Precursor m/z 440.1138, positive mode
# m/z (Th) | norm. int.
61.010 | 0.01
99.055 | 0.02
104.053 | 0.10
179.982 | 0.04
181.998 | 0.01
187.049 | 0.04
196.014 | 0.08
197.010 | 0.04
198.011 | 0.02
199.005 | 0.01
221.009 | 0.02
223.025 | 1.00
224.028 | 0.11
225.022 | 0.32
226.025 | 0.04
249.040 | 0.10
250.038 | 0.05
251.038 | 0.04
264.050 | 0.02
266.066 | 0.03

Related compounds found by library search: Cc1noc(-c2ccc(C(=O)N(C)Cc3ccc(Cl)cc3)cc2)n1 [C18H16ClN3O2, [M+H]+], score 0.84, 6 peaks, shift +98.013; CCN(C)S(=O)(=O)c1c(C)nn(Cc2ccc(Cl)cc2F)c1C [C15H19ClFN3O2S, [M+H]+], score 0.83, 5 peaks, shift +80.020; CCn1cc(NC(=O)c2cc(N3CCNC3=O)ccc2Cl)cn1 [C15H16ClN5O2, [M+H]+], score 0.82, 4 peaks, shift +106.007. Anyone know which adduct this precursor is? [M+H]+. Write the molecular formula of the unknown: C16H21ClF3N5O2S. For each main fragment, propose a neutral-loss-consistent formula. 249.040 C10H9ClF3N2+, 187.049 C8H6F3N2+, 179.982 C6H2ClF3N+, 104.053 C4H10NS+. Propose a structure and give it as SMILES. c1(N2CCN(C(=O)C(CCSC)NC(N)=O)CC2)ncc(C(F)(F)F)cc1Cl. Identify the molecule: (1-{4-[3-chloro-5-(trifluoromethyl)pyridin-2-yl]piperazin-1-yl}-4-(methylsulfanyl)-1-oxobutan-2-yl)urea. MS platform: Bruker timsTOF Pro 2. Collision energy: 60 eV. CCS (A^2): 199.8.
